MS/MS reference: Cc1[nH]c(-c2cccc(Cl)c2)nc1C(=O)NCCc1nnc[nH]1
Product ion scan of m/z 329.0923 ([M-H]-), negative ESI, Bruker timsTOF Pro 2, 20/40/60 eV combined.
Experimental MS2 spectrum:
+++ (over 30%)	191.0381 [C10H8ClN2-], 329.0929 [C15H14ClN6O-]
++ (5 to 30%)	82.0418 [C3H4N3-], 111.0674 [C4H7N4-], 137.0466 [C5H5N4O-], 216.0333 [C11H7ClN3-], 234.0440 [C11H9ClN3O-]
+ (up to 5%)	155.0613 [C10H7N2-]
CCS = 179.2
